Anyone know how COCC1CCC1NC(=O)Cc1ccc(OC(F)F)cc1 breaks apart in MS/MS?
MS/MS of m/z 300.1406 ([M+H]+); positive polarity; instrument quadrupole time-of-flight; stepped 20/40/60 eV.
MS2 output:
large (30-100%) at m/z 84.081, 107.050, 157.047, 268.115.
medium (5-30%) at m/z 67.054, 77.039, 202.068, 300.141.
small (0-5%) at m/z 116.108.
